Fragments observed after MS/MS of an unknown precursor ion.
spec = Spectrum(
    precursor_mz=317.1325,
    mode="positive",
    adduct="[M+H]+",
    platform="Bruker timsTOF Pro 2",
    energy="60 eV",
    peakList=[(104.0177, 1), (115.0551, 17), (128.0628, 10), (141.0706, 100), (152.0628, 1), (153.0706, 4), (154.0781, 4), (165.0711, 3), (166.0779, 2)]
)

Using [M+H]+, the arithmetic 317.1325 - 1.0073 gives 316.1252 Da for M.
Candidates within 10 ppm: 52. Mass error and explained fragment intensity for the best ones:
C25H16 +0.1 ppm, 99%
C15H14F2N6 +1.3 ppm, 100%
C17H20N2O2S +2.1 ppm, 100%
C12H15F3N6O -2.3 ppm, 100%
C10H17FN8OS +7.0 ppm, 100%
Same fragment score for C17H20N2O2S and C15H14F2N6; reported formula C17H20N2O2S (error +2.1 ppm, RDBE 9).
Going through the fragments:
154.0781 C12H10+, loss of C5H11N2O2S
153.0706 C12H9+, loss of C5H12N2O2S
141.0706 C11H9+, loss of C6H12N2O2S
128.0628 C10H8+, loss of C7H13N2O2S
Interpreted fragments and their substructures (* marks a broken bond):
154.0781 *C(*)Cc1ccc2ccccc2c1
153.0706 *C(*)Cc1ccc2ccccc2c1
141.0706 *Cc1ccc2ccccc2c1
128.0628 *c1ccc2ccccc2c1
What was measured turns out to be CC(Cc1ccc2ccccc2c1)NC(=O)CSCC(N)=O, i.e. C17H20N2O2S.
